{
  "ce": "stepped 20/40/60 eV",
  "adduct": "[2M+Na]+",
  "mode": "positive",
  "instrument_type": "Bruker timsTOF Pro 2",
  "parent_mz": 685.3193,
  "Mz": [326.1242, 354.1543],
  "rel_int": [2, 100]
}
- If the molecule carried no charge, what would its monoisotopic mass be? 331.1644
- Looking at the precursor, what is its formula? C32H42N10NaO6+
- Assigned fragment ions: 354.1543 C16H21N5NaO3+
- Annotate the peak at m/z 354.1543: C16H21N5NaO3+
- Formula: C16H21N5O3
- how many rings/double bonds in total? 9
- Canonical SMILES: CCOc1ncccc1C(=O)N(C)CC1OCCC1c1ncn[nH]1
